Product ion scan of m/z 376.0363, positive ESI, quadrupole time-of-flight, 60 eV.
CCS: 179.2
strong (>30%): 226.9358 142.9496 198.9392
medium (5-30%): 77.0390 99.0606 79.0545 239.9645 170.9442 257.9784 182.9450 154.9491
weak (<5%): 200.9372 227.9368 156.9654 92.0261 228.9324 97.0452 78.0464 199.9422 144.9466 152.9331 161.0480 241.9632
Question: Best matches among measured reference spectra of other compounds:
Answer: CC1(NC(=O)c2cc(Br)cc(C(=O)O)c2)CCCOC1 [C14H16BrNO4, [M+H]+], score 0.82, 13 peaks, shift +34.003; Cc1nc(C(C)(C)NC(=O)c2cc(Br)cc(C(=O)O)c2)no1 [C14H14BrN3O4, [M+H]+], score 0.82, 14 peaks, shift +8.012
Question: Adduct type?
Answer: [M+H]+
Question: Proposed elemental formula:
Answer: C15H16BrF2NO3
Question: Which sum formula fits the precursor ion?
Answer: C15H17BrF2NO3+
Question: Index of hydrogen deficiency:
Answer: 7
Question: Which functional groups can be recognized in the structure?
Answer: carboxylic acid; amide; benzene ring; aryl bromide
Question: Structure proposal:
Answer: CN(C(=O)c1cc(Br)cc(C(=O)O)c1)C1CCC(F)(F)CC1
